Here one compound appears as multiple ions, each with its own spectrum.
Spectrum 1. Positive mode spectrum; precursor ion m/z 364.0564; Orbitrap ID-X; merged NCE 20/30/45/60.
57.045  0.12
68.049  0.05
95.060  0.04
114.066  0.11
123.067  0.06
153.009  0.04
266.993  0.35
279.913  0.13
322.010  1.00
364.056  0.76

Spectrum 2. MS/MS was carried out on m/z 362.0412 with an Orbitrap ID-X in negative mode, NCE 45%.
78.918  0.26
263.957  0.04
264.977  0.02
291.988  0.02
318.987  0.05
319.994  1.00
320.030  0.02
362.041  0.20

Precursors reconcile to 363.0491 from 364.0564 as [M+H]+, 363.0485 from 362.0412 as [M-H]-.
Molecular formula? C15H15BrFN5. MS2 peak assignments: from the [M+H]+ precursor, 322.010 C12H10BrFN5+, 95.060 C5H7N2+. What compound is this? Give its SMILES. c1cc(-c2ncc(-c3nc(C)nn3C(C)C)[nH]2)c(F)cc1Br.
